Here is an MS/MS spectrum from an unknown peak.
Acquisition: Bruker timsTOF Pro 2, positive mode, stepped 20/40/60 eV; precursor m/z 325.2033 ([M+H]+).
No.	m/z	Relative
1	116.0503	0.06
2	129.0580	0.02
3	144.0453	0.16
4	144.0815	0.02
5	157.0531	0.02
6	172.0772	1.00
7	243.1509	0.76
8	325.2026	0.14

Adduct [M+H]+ -> M = 325.2033 - 1.0073 = 324.1960 Da
Accurate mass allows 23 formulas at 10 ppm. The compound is C19H24N4O (+3.1 ppm, 10 rings plus double bonds).
Explaining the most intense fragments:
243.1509 C15H19N2O+, loss of C4H6N2
172.0772 C11H10NO+, loss of C8H15N3
144.0453 C9H6NO+, loss of C10H19N3
116.0503 C8H6N+, loss of C11H19N3O
Likely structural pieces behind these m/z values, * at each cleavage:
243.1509 *CC(C)CNC(=O)c1cn(CC)c2ccccc12
172.0772 *C(=O)c1cn(CC)c2ccccc12
144.0453 *C(=O)c1cn(*)c2ccccc12
116.0503 *c1cn(*)c2ccccc12
Compound: 1-ethyl-N-[2-methyl-3-(2-methyl-1H-imidazol-1-yl)propyl]-1H-indole-3-carboxamide. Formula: C19H24N4O. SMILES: CCn1cc(C(=O)NCC(C)Cn2ccnc2C)c2ccccc21.
